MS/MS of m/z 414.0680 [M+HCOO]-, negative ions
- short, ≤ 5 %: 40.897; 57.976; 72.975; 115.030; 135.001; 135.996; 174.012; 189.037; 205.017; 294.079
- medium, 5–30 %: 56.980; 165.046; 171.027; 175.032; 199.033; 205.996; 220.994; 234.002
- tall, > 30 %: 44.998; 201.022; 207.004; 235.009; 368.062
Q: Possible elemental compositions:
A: C19H16ClN3OS (-1.3 ppm), C12H7F4N9O (-3.2 ppm), C12H18ClF5NO2P (+3.8 ppm), C11H15Cl2F2N7O (+4.0 ppm); 65 CHNOPSFCl formulas within 5 ppm
Q: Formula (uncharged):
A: C19H16ClN3OS
Q: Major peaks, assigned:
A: 368.062 C19H15ClN3OS-, 235.009 C11H8ClN2S-, 199.033 C11H7N2S-
Q: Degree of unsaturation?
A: 13
Q: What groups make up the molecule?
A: amide; thioether; benzene ring; aryl chloride
Q: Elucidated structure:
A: O=C(CSc1ccc(-c2ccc(Cl)cc2)nn1)NCc1ccccc1
Q: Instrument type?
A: Orbitrap ID-X, MSn scans merged into one pseudo-MS2
Q: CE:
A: stepped or merged NCE 15/20/40/60
